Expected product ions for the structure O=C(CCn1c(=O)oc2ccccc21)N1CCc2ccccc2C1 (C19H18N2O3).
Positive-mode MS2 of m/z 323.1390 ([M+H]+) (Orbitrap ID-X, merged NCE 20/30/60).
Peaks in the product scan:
ms2 <- data.frame(mass_to_charge = c(55.018, 95.049, 104.049, 105.044, 105.069, 134.096, 136.039, 148.039, 188.107, 190.050, 323.139),
  RelativeIntensity = c(33, 13, 4, 6, 3, 13, 8, 67, 11, 100, 38))
